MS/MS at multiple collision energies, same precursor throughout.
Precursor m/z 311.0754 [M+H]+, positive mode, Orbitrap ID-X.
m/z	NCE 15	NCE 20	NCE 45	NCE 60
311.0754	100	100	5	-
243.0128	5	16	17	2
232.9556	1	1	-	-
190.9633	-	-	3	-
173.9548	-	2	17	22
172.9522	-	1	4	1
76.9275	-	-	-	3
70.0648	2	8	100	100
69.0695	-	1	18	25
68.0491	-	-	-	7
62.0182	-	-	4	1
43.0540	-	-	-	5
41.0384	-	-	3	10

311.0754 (C14H20BrN2O+) rules the low-energy spectrum, and 70.0648 (C4H8N+) rules the high-energy one.
1. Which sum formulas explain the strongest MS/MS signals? 243.0128 C9H12BrN2O+; 173.9548 C5H5BrNO+; 70.0648 C4H8N+; 69.0695 C5H9+
2. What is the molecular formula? C14H19BrN2O
3. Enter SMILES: c1(Br)cnccc1OC1CCN(C2CCCC2)C1
4. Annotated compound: 3-bromo-4-[(1-cyclopentylpyrrolidin-3-yl)oxy]pyridine
